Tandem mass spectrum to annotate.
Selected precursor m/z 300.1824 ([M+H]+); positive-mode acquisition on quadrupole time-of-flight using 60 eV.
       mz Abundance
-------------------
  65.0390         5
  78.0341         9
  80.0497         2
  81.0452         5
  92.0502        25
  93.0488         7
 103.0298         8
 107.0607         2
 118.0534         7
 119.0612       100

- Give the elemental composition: C16H21N5O
- SMILES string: Cn1cc(CNCC2CCCOC2c2ccn[nH]2)cc1C#N
